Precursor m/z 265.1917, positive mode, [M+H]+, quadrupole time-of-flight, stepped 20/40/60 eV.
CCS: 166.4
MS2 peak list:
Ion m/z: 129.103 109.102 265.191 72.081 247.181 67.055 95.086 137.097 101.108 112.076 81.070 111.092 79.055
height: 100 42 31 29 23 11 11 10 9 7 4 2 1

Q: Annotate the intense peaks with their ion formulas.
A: 247.181 C15H23N2O+, 137.097 C9H13O+, 129.103 C6H13N2O+, 109.102 C8H13+, 101.108 C5H13N2+, 95.086 C7H11+, 72.081 C4H10N+, 67.055 C5H7+
Q: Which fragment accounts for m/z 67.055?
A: C5H7+
Q: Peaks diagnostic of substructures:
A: 72.081 = valine immonium
Q: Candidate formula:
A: C15H24N2O2
Q: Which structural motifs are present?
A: amide, lactam
Q: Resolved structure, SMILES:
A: N1CC(C)(C)C(NC(=O)CC2CC3CCC2C3)C1=O
